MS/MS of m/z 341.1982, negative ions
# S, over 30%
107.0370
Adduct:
[M-H]-
Possible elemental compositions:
C15H31FO7 (+0.3 ppm), C19H26N4O2 (-0.3 ppm), C14H26F4N4O (+3.5 ppm); 17 CHNOPSFCl formulas within 5 ppm
Give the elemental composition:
C19H26N4O2
Structure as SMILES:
CCCCOc1ccc(NC(=O)NCc2cnn3c2CCCC3)cc1
Instrument:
Orbitrap ID-X
CE:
NCE 60%
